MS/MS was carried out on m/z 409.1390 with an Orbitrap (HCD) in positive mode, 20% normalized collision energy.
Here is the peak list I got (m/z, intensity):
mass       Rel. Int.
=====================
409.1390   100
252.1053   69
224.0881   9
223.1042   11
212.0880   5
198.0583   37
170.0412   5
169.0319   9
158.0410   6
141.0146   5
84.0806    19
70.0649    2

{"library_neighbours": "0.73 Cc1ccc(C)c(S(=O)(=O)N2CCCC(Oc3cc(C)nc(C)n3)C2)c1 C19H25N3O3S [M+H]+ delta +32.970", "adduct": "[M+H]+", "formula": "C20H22F2N2O3S", "diagnostic_ions": "70.0649 = pyrrolinium (proline/pyrrolidine immonium)", "rdbe": "10", "smiles": "Cc1ccc(C)c(S(=O)(=O)N2CCCC2CNC(=O)c2c(F)cccc2F)c1"}
